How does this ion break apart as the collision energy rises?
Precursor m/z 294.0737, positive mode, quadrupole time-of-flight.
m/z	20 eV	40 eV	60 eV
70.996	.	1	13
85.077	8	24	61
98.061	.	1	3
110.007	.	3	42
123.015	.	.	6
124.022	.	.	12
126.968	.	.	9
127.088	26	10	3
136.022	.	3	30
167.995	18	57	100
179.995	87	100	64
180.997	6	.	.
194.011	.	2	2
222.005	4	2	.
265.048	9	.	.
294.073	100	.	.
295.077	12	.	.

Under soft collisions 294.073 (C13H16N3OS2+) leads; under hard collisions 167.995 (C7H6NS2+) leads.
ADDUCT	[M+H]+
FRAGMENTS	179.995 C8H6NS2+; 167.995 C7H6NS2+; 136.022 C7H6NS+; 127.088 C6H11N2O+; 124.022 C6H6NS+; 110.007 C5H4NS+; 85.077 C4H9N2+
FORMULA	C13H15N3OS2
SMILES	O=C1CCN(Cc2cnc(-c3cccs3)s2)CCN1
NAME	1-{[2-(thiophen-2-yl)-1,3-thiazol-5-yl]methyl}-1,4-diazepan-5-one
